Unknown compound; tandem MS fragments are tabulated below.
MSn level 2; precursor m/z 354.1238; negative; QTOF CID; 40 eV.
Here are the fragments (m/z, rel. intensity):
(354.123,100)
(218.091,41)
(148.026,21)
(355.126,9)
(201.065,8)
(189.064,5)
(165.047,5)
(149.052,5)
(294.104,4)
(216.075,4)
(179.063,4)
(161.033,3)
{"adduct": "[M-H]-", "formula": "C17H17F4N3O", "smiles": "FC(F)(F)c1cnc(C2CCCN(C(=O)c3ccc(C)c(F)c3)C2)[nH]1", "name": "1-(3-fluoro-4-methylbenzoyl)-3-[5-(trifluoromethyl)-1H-imidazol-2-yl]piperidine"}
